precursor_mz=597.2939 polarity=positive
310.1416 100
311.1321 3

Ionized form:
[2M+Na]+
Best-fit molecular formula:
C17H21NO3
Which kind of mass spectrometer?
Bruker timsTOF Pro 2
Energy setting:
20 eV
CCS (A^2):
236.3
